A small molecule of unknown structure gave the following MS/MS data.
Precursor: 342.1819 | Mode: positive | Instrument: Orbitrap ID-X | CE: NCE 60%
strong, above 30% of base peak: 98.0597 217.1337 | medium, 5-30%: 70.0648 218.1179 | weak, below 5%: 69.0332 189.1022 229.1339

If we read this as [M+H]+, the neutral should be 342.1819 - 1.0073 = 341.1746 Da.
Mass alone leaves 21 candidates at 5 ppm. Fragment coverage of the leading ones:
C10H25FN7O3P +1.7 ppm, 65%
C19H23N3O3 +2.0 ppm, 65%
C9H21F2N9O3 +3.2 ppm, 65%
C9H24FN9O2S -3.4 ppm, 65%
C10H28N7O2PS -4.9 ppm, 65%
Rather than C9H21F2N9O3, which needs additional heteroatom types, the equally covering C19H23N3O3 is selected (+2.0 ppm, RDBE 10).
Candidate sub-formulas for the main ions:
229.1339 C14H17N2O+, loss of C5H7NO2
217.1337 C13H17N2O+, loss of C6H7NO2
98.0597 C5H8NO+, loss of C14H16N2O2
70.0648 C4H8N+, loss of C15H16N2O3; pyrrolinium (proline/pyrrolidine immonium)
69.0332 C4H5O+, loss of C15H19N3O2
Structural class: Organic acids and derivatives > Carboxylic acids and derivatives > Amino acids, peptides, and analogues
Spectrum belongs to Coluracetam (C19H23N3O3); structure given as o1c(C)c(C)c2c(NC(=O)CN3CCCC3=O)c3c(nc12)CCCC3.
